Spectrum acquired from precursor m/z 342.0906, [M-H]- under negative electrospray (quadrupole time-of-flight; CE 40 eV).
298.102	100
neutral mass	343.0975
formula	C19H18ClNO3
groups	carboxylic acid; amide; benzene ring; piperidine; aryl chloride
name	4-[4-(4-chlorophenyl)piperidine-1-carbonyl]benzoic acid
smiles	O=C(O)c1ccc(C(=O)N2CCC(c3ccc(Cl)cc3)CC2)cc1
